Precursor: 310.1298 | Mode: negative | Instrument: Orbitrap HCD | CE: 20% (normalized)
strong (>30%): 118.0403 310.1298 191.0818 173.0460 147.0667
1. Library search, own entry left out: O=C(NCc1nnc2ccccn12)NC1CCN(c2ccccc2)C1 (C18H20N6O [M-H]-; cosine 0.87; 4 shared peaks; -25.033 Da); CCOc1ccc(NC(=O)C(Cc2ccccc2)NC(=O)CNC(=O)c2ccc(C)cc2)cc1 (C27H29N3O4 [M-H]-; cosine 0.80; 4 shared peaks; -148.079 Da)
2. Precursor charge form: [M-H]-
3. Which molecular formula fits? C16H17N5O2
4. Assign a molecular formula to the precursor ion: C16H16N5O2-
5. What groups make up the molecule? methoxy; urea; benzene ring; pyridine
6. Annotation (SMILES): n1nc2ccccn2c1CNC(=O)NCc1ccc(OC)cc1
